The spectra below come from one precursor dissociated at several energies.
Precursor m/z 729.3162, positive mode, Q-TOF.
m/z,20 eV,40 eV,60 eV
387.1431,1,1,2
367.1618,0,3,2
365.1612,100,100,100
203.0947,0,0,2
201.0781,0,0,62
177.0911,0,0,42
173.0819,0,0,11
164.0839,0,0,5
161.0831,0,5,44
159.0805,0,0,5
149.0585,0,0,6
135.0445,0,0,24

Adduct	[2M+H]+
Fragments	365.1612 C20H21N4O3+, 201.0781 C10H9N4O+, 177.0911 C11H13O2+, 173.0819 C9H9N4+, 161.0831 C8H9N4+, 135.0445 C8H7O2+
Formula	C20H20N4O3
Smiles	CC1(C)Cc2cccc(OCC(=O)Nc3ccc(-c4nnc[nH]4)cc3)c2O1
Name	2-[(2,2-dimethyl-2,3-dihydro-1-benzofuran-7-yl)oxy]-N-[4-(4H-1,2,4-triazol-3-yl)phenyl]acetamide
